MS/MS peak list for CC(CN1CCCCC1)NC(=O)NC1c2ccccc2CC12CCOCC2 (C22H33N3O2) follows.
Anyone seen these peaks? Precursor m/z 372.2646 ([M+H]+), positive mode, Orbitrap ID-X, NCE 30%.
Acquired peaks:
- 5 to 30%: 101.0708 [C4H9N2O+] / 126.1275 [C8H16N+] / 143.0853 [C11H11+] / 287.1761 [C17H23N2O2+]
- over 30%: 143.1540 [C8H19N2+] / 169.1334 [C9H17N2O+] / 187.1117 [C13H15O+] / 372.2652 [C22H34N3O2+]
